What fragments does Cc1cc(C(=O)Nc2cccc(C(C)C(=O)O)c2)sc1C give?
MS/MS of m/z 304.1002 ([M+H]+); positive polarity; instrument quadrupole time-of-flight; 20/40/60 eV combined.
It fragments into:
111.0274, 3; 113.0431, 8; 128.0506, 9; 139.0225, 72; 146.0611, 13; 258.0968, 100; 304.1015, 2
CCS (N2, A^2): 172.8
